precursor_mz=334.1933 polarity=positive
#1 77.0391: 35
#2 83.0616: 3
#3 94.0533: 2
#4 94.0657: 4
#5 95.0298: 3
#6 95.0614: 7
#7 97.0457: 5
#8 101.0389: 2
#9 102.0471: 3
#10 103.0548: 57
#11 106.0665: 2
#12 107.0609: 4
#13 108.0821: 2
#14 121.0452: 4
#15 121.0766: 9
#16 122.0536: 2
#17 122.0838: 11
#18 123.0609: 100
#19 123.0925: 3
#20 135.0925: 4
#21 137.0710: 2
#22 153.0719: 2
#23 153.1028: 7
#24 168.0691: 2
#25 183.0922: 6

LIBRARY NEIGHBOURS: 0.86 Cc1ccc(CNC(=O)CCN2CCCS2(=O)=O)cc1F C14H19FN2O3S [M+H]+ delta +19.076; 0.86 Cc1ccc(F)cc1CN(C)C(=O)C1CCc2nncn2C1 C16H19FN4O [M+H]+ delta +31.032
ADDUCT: [M+H]+
FORMULA: C18H24FN3O2
FRAGMENTS: 153.1028 C8H13N2O+; 123.0609 C8H8F+; 122.0838 C7H10N2+; 103.0548 C8H7+; 77.0391 C6H5+
GROUPS: methoxy, secondary amine, benzene ring, pyrazole, aryl fluoride
SMILES: COCc1cc(CNCC2CCOC2c2ccnn2C)ccc1F
INSTRUMENT: Bruker timsTOF Pro 2
COLLISION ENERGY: 60 eV
CCS: 178.9
